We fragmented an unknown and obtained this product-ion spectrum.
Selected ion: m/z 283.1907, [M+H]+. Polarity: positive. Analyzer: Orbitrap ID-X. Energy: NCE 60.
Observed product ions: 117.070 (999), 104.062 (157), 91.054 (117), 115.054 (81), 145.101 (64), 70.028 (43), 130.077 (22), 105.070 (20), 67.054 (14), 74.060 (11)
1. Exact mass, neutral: 282.1844
2. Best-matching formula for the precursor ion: C17H23N4+
3. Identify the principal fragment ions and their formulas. 145.101 C11H13+; 117.070 C9H9+; 115.054 C9H7+; 104.062 C8H8+; 91.054 C7H7+
4. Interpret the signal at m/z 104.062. C8H8+
5. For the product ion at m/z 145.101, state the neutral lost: C6H10N4
6. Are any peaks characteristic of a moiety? 91.054 = benzyl/tropylium
7. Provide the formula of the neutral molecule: C17H22N4
8. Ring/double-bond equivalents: 9
9. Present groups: secondary amine; benzene ring
10. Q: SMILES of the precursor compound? c1nc2n(n1)CC(NCc1ccc(C3CCC3)cc1)CC2
